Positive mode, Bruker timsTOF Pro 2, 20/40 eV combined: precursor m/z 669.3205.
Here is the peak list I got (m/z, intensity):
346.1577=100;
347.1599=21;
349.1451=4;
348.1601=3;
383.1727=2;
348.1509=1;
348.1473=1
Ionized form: [2M+Na]+
What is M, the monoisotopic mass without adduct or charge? 323.1667
Formula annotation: C16H25N3O2S
